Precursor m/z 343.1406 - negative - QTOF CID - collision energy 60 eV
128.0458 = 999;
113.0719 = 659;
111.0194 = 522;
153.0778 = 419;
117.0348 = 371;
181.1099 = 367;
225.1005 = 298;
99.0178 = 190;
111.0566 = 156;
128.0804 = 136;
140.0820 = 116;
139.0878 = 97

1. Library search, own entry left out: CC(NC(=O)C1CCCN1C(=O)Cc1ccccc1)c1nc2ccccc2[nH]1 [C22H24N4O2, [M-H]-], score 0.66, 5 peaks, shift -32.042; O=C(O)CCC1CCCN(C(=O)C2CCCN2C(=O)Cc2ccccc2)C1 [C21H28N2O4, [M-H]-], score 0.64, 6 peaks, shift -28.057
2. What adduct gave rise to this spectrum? [M-H]-
3. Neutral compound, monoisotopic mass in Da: 344.1485
4. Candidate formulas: C17H20N4O4 (-1.7 ppm), C15H25N2O5P (-6.5 ppm), C16H25ClN2O4 (-7.0 ppm), C18H18F2N4O (+8.7 ppm); 62 CHNOPSFCl formulas within 10 ppm
5. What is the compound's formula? C17H20N4O4
6. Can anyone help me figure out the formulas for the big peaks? 225.1005 C9H13N4O3-; 181.1099 C8H13N4O-; 153.0778 C6H9N4O-; 128.0458 C4H6N3O2-; 117.0348 C8H5O-; 113.0719 C5H9N2O-; 111.0566 C5H7N2O-; 111.0194 C4H3N2O2-
7. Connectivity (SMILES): O=C(NCCc1nc(=O)o[nH]1)C1CCCN1C(=O)Cc1ccccc1
